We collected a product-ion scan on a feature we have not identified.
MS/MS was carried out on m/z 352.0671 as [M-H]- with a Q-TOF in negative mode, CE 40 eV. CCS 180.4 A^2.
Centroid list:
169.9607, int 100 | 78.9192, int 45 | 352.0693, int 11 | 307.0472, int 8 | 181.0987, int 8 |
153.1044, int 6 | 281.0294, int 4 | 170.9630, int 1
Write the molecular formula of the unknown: C15H20BrN3O2
Q: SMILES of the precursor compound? CC(C(N)=O)N1CCC(C(=O)Nc2ccc(Br)cc2)CC1
